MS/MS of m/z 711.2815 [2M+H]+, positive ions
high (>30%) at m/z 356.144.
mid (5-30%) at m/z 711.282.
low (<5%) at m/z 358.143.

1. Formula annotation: C16H22FN3O3S
2. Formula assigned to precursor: C32H45F2N6O6S2+
3. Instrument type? Bruker timsTOF Pro 2
4. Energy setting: 20 eV
5. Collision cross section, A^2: 260.9
